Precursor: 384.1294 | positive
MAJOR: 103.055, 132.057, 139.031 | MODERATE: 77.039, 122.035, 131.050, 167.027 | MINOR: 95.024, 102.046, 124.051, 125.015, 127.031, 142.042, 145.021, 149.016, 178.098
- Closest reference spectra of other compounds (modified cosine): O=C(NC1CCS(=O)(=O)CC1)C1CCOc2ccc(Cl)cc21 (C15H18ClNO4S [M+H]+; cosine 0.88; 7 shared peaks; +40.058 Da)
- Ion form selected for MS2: [M+H]+
- Give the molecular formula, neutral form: C18H20ClF2N3O2
- Key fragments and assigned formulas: 127.031 C5H4FN2O+; 103.055 C8H7+; 77.039 C6H5+
- In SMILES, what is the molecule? CC(C)Cn1ncc(C(=O)NC2CCOc3c(Cl)cccc32)c1C(F)F
- MS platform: Bruker timsTOF Pro 2
- Collision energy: 60 eV
- Collision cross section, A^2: 188.9
